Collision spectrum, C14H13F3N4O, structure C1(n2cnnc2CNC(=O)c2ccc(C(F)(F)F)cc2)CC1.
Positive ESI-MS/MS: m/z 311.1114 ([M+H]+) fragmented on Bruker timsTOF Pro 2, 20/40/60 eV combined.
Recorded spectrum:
# large
311.1123 [C14H14F3N4O+], 173.0227 [C8H4F3O+], 145.0266 [C7H4F3+]
# medium
122.0722
# small
95.0301
Collision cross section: 172.6
